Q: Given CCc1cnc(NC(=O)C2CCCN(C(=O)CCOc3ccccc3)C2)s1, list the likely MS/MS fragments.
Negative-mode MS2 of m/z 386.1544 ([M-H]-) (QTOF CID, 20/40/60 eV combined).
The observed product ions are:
292.113;100 = C14H18N3O2S-,
93.035;46 = C6H5O-,
386.155;34 = C20H24N3O3S-,
206.094;20,
127.034;6 = C5H7N2S-,
238.102;5 = C11H16N3OS-,
152.081;5,
96.045;2 = C5H6NO-,
300.136;2
CCS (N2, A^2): 196.0
